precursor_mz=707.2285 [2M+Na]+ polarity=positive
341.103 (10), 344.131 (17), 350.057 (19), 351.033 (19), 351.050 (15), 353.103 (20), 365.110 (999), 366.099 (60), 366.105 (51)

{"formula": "C16H17F3N2O3", "precursor_ion": "C32H34F6N4NaO6+", "instrument": "Bruker timsTOF Pro 2", "collision_energy": "40 eV", "ccs": "241.1"}
